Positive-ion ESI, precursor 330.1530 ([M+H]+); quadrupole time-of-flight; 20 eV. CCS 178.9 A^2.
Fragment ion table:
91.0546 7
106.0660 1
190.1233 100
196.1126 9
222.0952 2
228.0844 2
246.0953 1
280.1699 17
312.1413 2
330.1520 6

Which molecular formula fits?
C19H23NO2S
Can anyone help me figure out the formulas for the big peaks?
190.1233 C12H16NO+; 91.0546 C7H7+
What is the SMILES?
CCC(C)C(=O)Nc1cccc(CS(=O)Cc2ccccc2)c1
What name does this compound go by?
2-methyl-N-[3-(phenylmethanesulfinylmethyl)phenyl]butanamide
